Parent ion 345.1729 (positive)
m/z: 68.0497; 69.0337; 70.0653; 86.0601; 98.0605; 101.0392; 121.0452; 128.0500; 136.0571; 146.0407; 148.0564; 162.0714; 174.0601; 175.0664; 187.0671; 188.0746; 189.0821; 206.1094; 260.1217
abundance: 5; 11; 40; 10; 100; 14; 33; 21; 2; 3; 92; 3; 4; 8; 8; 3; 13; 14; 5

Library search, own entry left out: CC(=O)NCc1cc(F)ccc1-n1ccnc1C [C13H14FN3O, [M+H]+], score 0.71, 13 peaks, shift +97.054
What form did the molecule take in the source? [M+H]+
Anyone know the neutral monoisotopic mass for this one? 344.1649
Which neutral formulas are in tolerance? C18H21FN4O2 (+2.2 ppm), C12H23F3N4O4 (-4.4 ppm), C13H24N6O3S (+7.4 ppm); 54 CHNOPSFCl formulas within 10 ppm
Write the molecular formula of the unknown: C18H21FN4O2
Which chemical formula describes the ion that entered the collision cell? C18H22FN4O2+
Structure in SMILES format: c1c(F)ccc(-n2ccnc2C)c1CNC(=O)CCN1CCCC1=O
Instrument: Bruker timsTOF Pro 2
CE: 60 eV
CCS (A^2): 172.1
